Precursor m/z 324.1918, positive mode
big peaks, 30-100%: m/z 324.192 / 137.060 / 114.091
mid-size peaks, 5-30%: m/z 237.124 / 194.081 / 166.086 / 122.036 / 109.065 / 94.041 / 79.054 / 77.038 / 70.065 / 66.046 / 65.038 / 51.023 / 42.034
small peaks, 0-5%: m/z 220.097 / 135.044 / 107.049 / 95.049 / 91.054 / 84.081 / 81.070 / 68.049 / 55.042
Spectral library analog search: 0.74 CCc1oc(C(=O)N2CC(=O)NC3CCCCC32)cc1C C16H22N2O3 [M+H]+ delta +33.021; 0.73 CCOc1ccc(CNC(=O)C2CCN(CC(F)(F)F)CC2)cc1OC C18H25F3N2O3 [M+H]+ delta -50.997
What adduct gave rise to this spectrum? [M+H]+
Which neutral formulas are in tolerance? C16H25N3O4 (+0.1 ppm), C9H25N9O2S (-2.1 ppm), C9H22F5N7 (-3.6 ppm); 12 CHNOPSFCl formulas within 5 ppm
What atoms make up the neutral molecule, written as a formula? C16H25N3O4
Precursor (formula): C16H26N3O4+
Enter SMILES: COc1cccc(CNCCN2CCOCC2)c1OCC(N)=O
Which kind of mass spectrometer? Orbitrap ID-X, MSn scans merged into one pseudo-MS2
Collision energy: NCE 20/30/40/60 merged
